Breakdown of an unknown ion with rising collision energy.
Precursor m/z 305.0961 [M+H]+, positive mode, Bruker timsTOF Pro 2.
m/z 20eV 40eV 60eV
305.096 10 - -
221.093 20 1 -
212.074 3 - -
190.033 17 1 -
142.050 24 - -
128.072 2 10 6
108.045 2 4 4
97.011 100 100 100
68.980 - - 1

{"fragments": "221.093 C11H13N2O3+, 190.033 C10H8NOS+, 142.050 C6H8NO3+, 128.072 C6H10NO2+, 97.011 C5H5S+", "formula": "C15H16N2O3S", "smiles": "O=C(O)C1CCN(C(=O)c2cccn2Cc2cccs2)C1", "name": "1-{1-[(thiophen-2-yl)methyl]-1H-pyrrole-2-carbonyl}pyrrolidine-3-carboxylic acid"}
